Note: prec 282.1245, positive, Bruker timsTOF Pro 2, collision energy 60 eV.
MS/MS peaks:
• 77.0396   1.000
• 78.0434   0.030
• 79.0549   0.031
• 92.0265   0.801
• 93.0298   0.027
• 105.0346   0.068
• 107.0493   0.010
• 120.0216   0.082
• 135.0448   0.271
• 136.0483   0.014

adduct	[M+H]+
neutral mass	281.1164
precursor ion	C16H16N3O2+
fragments	105.0346 C7H5O+, 79.0549 C6H7+, 77.0396 C6H5+
diagnostic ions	77.0396 = phenyl
formula	C16H15N3O2
rdbe	11
groups	methoxy, benzene ring, pyridine
smiles	c1(-c2ncccc2CC)noc(-c2ccccc2OC)n1
